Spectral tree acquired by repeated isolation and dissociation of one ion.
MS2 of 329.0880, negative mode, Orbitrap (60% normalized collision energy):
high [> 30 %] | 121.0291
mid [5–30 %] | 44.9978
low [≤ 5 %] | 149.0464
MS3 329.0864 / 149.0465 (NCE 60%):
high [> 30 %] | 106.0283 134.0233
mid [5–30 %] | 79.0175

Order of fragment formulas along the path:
C14H17O9-, minus C9H8O4 gives C5H9O5-
Adduct: [M+HCOO]-
Formula: C13H16O7
Smiles: O=Cc1ccc(OC2OC(CO)C(O)C(O)C2O)cc1
Name: Helicide
